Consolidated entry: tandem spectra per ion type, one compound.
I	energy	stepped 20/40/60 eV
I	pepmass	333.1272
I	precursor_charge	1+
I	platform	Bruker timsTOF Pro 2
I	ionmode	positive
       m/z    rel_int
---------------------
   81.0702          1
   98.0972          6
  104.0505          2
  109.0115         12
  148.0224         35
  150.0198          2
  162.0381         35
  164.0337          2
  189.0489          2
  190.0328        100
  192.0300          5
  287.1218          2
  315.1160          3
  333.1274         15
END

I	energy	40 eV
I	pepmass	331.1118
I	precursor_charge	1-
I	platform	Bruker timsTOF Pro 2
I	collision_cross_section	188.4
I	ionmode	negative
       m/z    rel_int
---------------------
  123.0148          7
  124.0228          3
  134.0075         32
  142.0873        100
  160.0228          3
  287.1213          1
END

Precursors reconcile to 332.1199 from 333.1272 as [M+H]+, 332.1191 from 331.1118 as [M-H]-.
formula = C17H20N2O3S
fragments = from the [M-H]- precursor, 160.0228 C9H6NS-; 142.0873 C7H12NO2-; 134.0075 C7H4NS-
smiles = O=C(CCc1nc2ccccc2s1)NC1(C(=O)O)CCCCC1
